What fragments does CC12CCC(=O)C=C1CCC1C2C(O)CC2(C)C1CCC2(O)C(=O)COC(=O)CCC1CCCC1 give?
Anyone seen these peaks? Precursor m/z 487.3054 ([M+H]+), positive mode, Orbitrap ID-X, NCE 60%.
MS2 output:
+++ [above 30% of base peak] | 107.0858 79.0543
++ [5-30%] | 145.1015 121.0650 119.0858 105.0701 101.0600 97.1014 97.0650 91.0544 81.0700 55.0543
